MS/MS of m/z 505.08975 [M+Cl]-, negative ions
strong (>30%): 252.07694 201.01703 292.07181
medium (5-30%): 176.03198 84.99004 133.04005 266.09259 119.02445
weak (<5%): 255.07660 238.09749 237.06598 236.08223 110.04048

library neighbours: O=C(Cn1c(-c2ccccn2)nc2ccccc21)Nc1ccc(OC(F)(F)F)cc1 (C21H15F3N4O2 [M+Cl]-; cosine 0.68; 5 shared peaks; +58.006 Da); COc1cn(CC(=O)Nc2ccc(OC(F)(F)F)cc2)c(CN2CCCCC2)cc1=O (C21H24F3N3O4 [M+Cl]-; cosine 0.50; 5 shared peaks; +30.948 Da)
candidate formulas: C23H17F3N4O4 (+0.3 ppm), C21H28ClN2O4PS (+1.6 ppm), C27H23N2O2PS (-3.1 ppm), C18H28Cl2N2O8 (-4.1 ppm); 199 CHNOPSFCl formulas within 5 ppm
formula: C23H17F3N4O4
rdbe: 16
groups: amide, benzene ring, pyridine, pyrimidine, trifluoromethyl
smiles: O=C(Cn1c(=O)n(Cc2ccccc2)c(=O)c2ncccc21)Nc1ccc(OC(F)(F)F)cc1
instrument: Orbitrap ID-X
collision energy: 60% (normalized)
